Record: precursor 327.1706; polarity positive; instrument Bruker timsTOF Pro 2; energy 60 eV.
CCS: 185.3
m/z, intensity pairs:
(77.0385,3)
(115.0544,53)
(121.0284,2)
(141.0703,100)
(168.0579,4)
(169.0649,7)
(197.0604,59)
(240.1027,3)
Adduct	[M+H]+
Formula	C19H22N2O3
Smiles	C(CNC(=O)c1ccc(Oc2ccccc2)cc1)N1CCOCC1
